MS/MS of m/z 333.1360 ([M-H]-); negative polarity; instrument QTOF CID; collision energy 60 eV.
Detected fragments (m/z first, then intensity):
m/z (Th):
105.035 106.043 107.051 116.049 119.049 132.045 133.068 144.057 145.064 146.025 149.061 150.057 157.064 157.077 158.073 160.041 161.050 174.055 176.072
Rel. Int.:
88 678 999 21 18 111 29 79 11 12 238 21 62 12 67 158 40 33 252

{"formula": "C19H18N4O2", "smiles": "c1(-c2ccccc2)nnc2n1CCN(C(=O)c1ccc(C)c(O)c1)C2", "name": "2-methyl-5-{3-phenyl-5H,6H,7H,8H-[1,2,4]triazolo[4,3-a]pyrazine-7-carbonyl}phenol"}
